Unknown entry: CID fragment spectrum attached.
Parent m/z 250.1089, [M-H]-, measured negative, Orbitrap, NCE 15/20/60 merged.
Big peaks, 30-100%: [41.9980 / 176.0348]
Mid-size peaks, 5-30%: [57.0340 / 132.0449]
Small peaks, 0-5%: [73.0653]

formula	C13H17NO4
smiles	Cc1cccc(NC(=O)OC(C)(C)C)c1C(=O)O
name	Boc-2-amino-6-methylbenzoic acid
